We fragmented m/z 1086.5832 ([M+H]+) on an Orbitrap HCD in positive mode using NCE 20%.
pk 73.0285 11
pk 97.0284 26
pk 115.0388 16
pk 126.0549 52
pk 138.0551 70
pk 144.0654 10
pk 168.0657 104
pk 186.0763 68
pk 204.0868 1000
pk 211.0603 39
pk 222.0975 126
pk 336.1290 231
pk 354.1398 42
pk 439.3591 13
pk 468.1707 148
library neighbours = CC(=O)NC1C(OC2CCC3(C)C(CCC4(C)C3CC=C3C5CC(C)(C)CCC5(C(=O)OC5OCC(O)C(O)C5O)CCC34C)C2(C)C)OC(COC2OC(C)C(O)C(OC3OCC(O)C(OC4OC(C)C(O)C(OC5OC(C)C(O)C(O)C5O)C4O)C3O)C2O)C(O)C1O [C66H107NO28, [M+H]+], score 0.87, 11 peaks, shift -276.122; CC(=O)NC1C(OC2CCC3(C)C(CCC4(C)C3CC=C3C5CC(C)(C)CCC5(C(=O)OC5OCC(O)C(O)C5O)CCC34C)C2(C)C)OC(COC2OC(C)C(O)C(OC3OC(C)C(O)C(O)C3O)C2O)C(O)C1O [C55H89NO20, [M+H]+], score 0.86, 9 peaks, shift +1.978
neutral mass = 1085.5771
formula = C54H87NO21
fragments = 468.1707 C18H30NO13+, 204.0868 C8H14NO5+
diagnostic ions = 204.0868 = HexNAc oxonium
class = Prenol lipids / Terpene glycosides
smiles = CC(=O)NC1C(OC2CCC3(C)C(CCC4(C)C3CC=C3C5CC(C)(C)CCC5(C(=O)OC5OC(CO)C(O)C(O)C5O)CCC34C)C2(C)C)OC(COC2OCC(O)C(O)C2OC2OCC(O)C(O)C2O)C(O)C1O
